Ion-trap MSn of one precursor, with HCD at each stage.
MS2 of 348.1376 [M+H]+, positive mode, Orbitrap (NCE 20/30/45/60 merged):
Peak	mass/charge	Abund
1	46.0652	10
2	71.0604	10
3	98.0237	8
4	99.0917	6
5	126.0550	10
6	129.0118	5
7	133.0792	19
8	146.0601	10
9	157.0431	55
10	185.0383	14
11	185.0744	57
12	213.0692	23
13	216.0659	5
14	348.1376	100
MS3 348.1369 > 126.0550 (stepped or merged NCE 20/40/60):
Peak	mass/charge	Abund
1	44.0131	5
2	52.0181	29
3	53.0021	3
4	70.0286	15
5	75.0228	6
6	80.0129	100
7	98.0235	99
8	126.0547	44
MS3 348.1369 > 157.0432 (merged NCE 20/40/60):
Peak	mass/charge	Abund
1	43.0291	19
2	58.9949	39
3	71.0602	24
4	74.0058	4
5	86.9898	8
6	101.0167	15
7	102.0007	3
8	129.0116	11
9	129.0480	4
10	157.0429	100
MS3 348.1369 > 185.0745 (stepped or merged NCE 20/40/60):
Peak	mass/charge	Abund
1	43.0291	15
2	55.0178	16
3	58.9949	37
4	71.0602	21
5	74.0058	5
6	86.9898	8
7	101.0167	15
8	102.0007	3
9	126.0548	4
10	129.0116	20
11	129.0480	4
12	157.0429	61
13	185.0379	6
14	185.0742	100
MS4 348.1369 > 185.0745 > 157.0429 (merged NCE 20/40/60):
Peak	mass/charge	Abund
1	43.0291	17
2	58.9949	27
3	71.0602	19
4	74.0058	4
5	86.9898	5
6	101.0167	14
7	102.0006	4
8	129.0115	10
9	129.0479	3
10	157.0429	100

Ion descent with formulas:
C17H22N3O3S+ -(C11H14N2OS)-> C6H8NO2+
C17H22N3O3S+ -(C11H13NO2)-> C6H9N2OS+
C17H22N3O3S+ -(C9H9NO2)-> C8H13N2OS+ -(C2H4)-> C6H9N2OS+
From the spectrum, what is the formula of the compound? C17H21N3O3S. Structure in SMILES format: N(C(=O)CC1SC(=NCC)N(CC)C1=O)c1ccc(C(C)=O)cc1.
